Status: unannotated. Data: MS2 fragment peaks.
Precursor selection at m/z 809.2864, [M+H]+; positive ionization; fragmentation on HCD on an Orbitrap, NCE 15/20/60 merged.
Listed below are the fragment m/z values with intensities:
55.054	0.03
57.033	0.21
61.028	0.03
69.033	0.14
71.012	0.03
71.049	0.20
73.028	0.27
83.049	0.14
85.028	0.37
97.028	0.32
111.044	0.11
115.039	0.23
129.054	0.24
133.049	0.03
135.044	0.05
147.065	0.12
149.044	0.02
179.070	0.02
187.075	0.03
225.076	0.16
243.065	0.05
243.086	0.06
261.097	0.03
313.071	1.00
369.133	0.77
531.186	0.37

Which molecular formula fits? C38H48O19
Identify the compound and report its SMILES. COc1ccc(-c2oc3c(CC=C(C)C)c(OC4OC(CO)C(O)C(O)C4O)cc(O)c3c(=O)c2OC2OC(C)C(O)C(O)C2OC2OCC(O)C(O)C2O)cc1
Identity: Epimedin B
Anyone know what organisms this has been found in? Epimedium sagittatum, Epimedium diphyllum, among others
